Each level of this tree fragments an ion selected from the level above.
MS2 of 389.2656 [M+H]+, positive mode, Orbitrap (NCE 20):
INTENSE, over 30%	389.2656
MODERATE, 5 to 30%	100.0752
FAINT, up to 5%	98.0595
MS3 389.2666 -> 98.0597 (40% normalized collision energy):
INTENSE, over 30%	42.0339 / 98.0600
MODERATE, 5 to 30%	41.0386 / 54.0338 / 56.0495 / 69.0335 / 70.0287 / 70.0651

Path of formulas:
C20H33N6O2+ -(C15H25N5O)-> C5H8NO+
1. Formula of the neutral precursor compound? C20H32N6O2
2. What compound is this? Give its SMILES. CN1CC(c2ccnc(N)n2)C2(C1)CN(C(=O)C(C)(C)CN1CCOCC1)C2
